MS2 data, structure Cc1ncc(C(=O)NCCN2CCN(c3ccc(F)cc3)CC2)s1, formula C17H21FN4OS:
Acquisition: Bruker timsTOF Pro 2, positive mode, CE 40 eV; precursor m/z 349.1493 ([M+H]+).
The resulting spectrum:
# +++ [over 30%]
126.001 [C5H4NOS+] 169.044 [C7H9N2OS+]
# ++ [5 to 30%]
98.006 [C4H4NS+]
# + [up to 5%]
127.997 171.040 181.114 [C10H14FN2+]
CCS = 187.7
